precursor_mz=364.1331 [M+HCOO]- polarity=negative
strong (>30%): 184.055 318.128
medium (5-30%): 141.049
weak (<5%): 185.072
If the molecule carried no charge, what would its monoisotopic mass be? 319.1354
Molecular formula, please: C16H21N3O2S
Which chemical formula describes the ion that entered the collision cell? C17H22N3O4S-
Note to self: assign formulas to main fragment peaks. 318.128 C16H20N3O2S-; 184.055 C7H10N3OS-; 141.049 C6H9N2S-
Structure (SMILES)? Cc1nc(C)c(CNC(=O)NC(CO)Cc2ccccc2)s1
Instrument: Bruker timsTOF Pro 2
CE: 20/40 eV combined
CCS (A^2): 191.4
